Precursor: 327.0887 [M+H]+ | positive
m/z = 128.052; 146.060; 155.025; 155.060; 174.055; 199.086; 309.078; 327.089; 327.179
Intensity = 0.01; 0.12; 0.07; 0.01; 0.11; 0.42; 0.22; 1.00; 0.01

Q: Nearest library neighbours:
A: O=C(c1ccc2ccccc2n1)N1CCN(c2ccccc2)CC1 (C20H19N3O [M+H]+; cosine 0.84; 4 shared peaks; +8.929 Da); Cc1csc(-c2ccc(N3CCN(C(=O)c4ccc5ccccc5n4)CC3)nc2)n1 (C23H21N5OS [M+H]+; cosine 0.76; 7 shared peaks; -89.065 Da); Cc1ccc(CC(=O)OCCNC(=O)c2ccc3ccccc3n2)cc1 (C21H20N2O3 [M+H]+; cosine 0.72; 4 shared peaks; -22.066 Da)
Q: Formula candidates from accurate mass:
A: C13H20F2O3S2 (-2.4 ppm), C18H15ClN2O2 (-2.4 ppm), C11H14F4N4OS (-3.1 ppm), C11H20ClN2O5P (+4.9 ppm); 40 CHNOPSFCl formulas within 5 ppm
Q: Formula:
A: C18H15ClN2O2
Q: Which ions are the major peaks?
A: 309.078 C18H14ClN2O+; 199.086 C12H11N2O+; 155.025 C8H8ClO+; 146.060 C9H8NO+
Q: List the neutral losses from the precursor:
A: H2O (water) to 309.078
Q: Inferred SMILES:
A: O=C(NCCOc1ccc(Cl)cc1)c1ccc2ccccc2n1
Q: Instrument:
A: Orbitrap ID-X
Q: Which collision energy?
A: NCE 20
